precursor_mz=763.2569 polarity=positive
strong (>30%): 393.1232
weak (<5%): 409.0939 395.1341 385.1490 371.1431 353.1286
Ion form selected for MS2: [2M+Na]+. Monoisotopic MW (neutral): 370.1329. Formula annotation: C20H19FN2O4. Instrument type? Bruker timsTOF Pro 2. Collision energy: stepped 20/40/60 eV. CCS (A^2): 260.6.
